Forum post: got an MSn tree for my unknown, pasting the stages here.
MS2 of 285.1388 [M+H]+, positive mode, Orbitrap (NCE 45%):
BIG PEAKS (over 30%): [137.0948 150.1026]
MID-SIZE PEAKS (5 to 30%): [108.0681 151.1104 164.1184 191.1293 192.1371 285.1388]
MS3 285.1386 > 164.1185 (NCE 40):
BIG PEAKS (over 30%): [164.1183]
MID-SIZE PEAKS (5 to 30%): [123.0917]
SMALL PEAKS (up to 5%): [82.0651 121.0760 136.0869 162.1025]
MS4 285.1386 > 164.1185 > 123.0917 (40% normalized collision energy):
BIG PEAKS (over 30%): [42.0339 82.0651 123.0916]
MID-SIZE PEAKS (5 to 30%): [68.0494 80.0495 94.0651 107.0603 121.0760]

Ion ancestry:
C12H21N4O2S+ -(C3H7NO2S)-> C9H14N3+ -(C2H3N)-> C7H11N2+
1. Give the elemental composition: C12H20N4O2S
2. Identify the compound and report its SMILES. O=S(=O)(CC)N1CCN(c2cc(C)nc(C)n2)CC1
